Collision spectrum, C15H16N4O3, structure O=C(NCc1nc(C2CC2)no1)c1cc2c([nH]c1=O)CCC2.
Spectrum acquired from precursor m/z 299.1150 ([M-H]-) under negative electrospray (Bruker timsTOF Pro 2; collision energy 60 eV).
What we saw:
134.061(100)(C8H8NO-) 132.046(79)(C8H6NO-) 159.057(75)(C9H7N2O-) 157.040(13)(C9H5N2O-) 135.069(3) 71.024(3)(C2H3N2O-) 189.071(2) 131.037(2) 177.072(2) 92.050(2)(C6H6N-)
Ion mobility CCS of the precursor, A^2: 179.8
